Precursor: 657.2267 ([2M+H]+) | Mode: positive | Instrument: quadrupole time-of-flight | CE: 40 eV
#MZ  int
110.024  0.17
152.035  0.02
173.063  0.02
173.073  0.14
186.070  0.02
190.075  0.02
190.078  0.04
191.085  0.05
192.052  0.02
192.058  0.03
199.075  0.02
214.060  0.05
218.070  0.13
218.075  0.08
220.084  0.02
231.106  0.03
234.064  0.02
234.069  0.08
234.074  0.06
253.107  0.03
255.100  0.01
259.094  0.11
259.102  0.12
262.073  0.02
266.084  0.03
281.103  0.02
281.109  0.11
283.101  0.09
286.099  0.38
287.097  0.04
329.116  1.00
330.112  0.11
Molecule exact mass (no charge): 328.1084
Best-fit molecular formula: C15H13FN6O2
Which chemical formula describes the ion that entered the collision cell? C30H27F2N12O4+
Please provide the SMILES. Cc1cc(C(=O)Nc2ccc(F)c(-n3nnnc3C3CC3)c2)no1
Name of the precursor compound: N-[3-(5-cyclopropyl-1H-1,2,3,4-tetrazol-1-yl)-4-fluorophenyl]-5-methyl-1,2-oxazole-3-carboxamide
